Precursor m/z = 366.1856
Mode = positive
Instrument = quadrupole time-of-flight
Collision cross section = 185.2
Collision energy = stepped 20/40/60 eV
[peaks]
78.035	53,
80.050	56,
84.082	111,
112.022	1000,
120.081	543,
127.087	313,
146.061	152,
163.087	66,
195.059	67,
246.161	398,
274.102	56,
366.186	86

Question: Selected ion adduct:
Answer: [M+H]+
Question: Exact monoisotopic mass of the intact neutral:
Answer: 365.1773
Question: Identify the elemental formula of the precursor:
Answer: C18H28N3O3S+
Question: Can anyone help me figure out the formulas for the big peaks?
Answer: 246.161 C14H20N3O+; 146.061 C9H8NO+; 127.087 C6H11N2O+; 120.081 C8H10N+; 112.022 C5H6NS+
Question: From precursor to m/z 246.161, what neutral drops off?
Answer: C4H8O2S
Question: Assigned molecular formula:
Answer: C18H27N3O3S
Question: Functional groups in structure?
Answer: sulfonamide, urea, benzene ring, piperidine
Question: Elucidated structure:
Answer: CC(C)(C)S(=O)(=O)N1CCC(NC(=O)N2Cc3ccccc3C2)CC1
